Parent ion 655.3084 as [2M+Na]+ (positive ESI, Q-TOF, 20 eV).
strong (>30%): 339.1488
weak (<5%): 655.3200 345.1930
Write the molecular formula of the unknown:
C18H21FN2O2
